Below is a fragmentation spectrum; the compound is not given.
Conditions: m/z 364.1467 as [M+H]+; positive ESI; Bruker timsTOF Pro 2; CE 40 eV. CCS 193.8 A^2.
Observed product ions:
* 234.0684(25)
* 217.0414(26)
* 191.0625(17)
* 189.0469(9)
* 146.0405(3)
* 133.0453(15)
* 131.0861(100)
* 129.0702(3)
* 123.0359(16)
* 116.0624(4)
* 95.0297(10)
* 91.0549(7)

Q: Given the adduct [M+H]+, what is the neutral mass? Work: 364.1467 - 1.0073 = 363.1394 Da.
We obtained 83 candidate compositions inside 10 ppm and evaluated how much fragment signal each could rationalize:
C18H19F2N3O3 -0.1 ppm, 100%
C19H23FNO3P -1.5 ppm, 100%
C13H20ClF2N7O +2.3 ppm, 99%
C12H20F2N7O2P +2.8 ppm, 89%
C21H18FN3O2 +3.1 ppm, 100%
Fragment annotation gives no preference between C21H18FN3O2 and C18H19F2N3O3; C21H18FN3O2 is the formula (+3.1 ppm, RDBE 14).
Product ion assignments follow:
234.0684 C11H9FN3O2+, loss of C10H10
217.0414 C11H6FN2O2+, loss of C10H13N
191.0625 C10H8FN2O+, loss of C11H11NO
131.0861 C10H11+, loss of C11H8FN3O2
95.0297 C6H4F+, loss of C15H15N3O2
Candidate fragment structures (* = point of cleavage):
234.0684 *NC(=O)c1ccc(=O)n(-c2ccc(F)cc2)n1
217.0414 *C(=O)c1ccc(=O)n(-c2ccc(F)cc2)n1
191.0625 *c1ccc(=O)n(-c2ccc(F)cc2)n1
131.0861 *C1CCc2cc(C)ccc21
The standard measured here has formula C21H18FN3O2 and structure Cc1ccc2c(c1)CCC2NC(=O)c1ccc(=O)n(-c2ccc(F)cc2)n1.
